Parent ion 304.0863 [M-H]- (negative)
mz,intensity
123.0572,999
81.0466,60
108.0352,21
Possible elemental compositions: C7H18Cl2FN7O (+0.6 ppm), C15H16ClN3O2 (+1.5 ppm), C11H17FN3O4P (-1.6 ppm), C11H22Cl2FNO3 (-8.2 ppm); 50 CHNOPSFCl formulas within 10 ppm. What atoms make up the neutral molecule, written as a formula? C15H16ClN3O2. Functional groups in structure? amide, benzene ring, pyrimidine, aryl chloride. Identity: N-(3-chlorophenyl)-3-(4,5-dimethyl-6-oxo-1,6-dihydropyrimidin-1-yl)propanamide. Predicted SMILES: Cc1ncn(CCC(=O)Nc2cccc(Cl)c2)c(=O)c1C. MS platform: Bruker timsTOF Pro 2. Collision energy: 60 eV. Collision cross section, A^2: 175.3.
